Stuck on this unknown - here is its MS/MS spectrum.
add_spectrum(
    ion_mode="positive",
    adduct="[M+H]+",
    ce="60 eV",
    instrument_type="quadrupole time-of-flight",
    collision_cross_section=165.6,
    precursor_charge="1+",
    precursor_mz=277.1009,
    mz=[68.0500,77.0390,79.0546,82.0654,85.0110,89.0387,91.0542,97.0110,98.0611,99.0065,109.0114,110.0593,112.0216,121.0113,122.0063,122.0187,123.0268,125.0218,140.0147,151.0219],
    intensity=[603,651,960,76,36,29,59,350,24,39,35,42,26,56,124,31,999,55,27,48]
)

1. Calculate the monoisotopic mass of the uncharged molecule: 276.0932
2. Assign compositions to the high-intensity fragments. 151.0219 C8H7OS+; 123.0268 C7H7S+; 122.0063 C6H4NS+; 121.0113 C7H5S+; 110.0593 C6H8NO+; 97.0110 C5H5S+; 82.0654 C5H8N+; 68.0500 C4H6N+
3. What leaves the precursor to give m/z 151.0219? C6H10N2O
4. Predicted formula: C14H16N2O2S
5. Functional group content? amide; thiophene
6. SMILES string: Cc1noc(C)c1CNC(=O)c1sccc1C1CC1
